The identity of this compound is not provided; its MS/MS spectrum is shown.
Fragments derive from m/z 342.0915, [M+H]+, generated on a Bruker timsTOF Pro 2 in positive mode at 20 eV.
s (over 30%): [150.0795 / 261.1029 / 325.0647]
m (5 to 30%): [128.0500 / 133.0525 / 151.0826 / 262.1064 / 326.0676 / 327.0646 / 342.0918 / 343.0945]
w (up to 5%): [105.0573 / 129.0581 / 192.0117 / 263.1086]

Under [M+H]+, neutral M equals 342.0915 - 1.0073 = 341.0842 Da.
Filtering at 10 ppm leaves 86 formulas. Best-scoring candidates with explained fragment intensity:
C9H17ClFN7O2S +1.5 ppm, 81%
C17H15N3O3S +2.4 ppm, 81%
C13H14F2N5O2P -3.2 ppm, 63%
Equal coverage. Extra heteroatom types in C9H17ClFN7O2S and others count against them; C17H15N3O3S stands (+2.4 ppm, RDBE 12).
Main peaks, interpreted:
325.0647 C17H13N2O3S+, loss of ammonia (H3N)
192.0117 C9H6NO2S+, loss of C8H10N2O
150.0795 C8H10N2O+, loss of C9H6NO2S
133.0525 C8H7NO+, loss of C9H9N2O2S
128.0500 C9H6N+, loss of C8H10N2O3S
Putative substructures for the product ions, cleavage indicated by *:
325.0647 *C(=O)c1ccccc1N(C)S(=O)(=O)c1cccc2ncccc12
192.0117 *S(=O)(=O)c1cccc2ncccc12
150.0795 *N(C)c1ccccc1C(N)=O
133.0525 *C(=O)c1ccccc1N(*)C
Note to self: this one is c1(N(C)S(=O)(=O)c2cccc3ncccc23)ccccc1C(N)=O, C17H15N3O3S.
